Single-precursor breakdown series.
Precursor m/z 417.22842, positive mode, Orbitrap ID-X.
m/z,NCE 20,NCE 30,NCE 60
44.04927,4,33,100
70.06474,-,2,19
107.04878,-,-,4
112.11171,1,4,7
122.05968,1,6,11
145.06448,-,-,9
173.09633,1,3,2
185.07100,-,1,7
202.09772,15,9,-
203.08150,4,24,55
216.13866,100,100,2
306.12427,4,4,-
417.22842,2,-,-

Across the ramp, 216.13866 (C14H18NO+) is the base peak at the low end and 44.04927 (C2H6N+) at the high end.
Adduct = [M+H]+
Fragments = 216.13866 C14H18NO+; 202.09772 C11H12N3O+; 122.05968 C7H8NO+; 70.06474 C4H8N+; 44.04927 C2H6N+
Formula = C25H28N4O2
Smiles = Cc1[nH]c(-c2ccccc2)nc1C(=O)NC1CC2(CCN(C)CC2)Oc2ccccc21
